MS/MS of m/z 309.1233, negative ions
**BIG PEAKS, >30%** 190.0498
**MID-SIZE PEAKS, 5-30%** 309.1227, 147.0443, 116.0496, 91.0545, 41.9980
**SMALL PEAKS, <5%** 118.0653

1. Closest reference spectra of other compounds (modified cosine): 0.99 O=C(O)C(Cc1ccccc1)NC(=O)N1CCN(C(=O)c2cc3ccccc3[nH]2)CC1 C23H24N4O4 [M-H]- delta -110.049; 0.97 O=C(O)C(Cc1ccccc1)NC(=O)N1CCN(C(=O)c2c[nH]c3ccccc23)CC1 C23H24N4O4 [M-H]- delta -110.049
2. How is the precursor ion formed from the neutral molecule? [M-H]-
3. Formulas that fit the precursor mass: C13H27ClN2S2 (+0.5 ppm), C14H22F3O2P (-1.2 ppm), C8H19ClF4N6 (+3.2 ppm), C10H19F5N2O3 (-3.2 ppm), C18H18N2O3 (-3.8 ppm); 22 CHNOPSFCl formulas within 5 ppm
4. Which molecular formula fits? C18H18N2O3
5. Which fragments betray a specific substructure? 41.9980 = cyanate
6. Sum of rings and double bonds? 11
7. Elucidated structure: O=C(O)C(Cc1ccccc1)NC(=O)N1CCc2ccccc21
8. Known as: N-(2,3-dihydro-1H-indol-1-ylcarbonyl)-L-phenylalanine
9. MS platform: Orbitrap ID-X
10. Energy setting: stepped or merged NCE 15/20/60
